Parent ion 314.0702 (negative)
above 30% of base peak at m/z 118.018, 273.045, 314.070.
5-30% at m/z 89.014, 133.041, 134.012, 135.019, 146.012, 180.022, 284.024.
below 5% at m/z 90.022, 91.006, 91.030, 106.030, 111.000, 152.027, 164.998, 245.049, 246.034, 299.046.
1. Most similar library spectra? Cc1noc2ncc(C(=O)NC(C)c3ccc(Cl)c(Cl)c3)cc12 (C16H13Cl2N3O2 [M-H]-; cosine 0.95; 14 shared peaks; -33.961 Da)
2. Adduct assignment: [M-H]-
3. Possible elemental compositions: C16H14ClN3O2 (+0.1 ppm), C10H18FNO7S (-4.2 ppm), C8H12F3N5O5 (-5.0 ppm); 53 CHNOPSFCl formulas within 10 ppm
4. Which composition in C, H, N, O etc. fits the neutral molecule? C16H14ClN3O2
5. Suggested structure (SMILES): N(C(=O)c1cnc2onc(C)c2c1)C(C)c1ccc(Cl)cc1
6. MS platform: Bruker timsTOF Pro 2
7. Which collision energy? 20/40/60 eV combined
8. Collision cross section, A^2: 177.2
